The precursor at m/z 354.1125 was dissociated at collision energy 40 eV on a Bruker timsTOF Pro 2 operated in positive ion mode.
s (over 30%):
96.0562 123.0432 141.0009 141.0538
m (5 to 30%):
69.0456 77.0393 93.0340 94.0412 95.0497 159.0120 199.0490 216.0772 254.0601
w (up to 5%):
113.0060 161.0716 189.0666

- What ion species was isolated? [M+H]+
- Predicted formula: C15H19N3O5S
- RDBE: 8
- 2D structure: CCC(C)Oc1cccc(S(=O)(=O)Nc2cnn(C)c2C(=O)O)c1
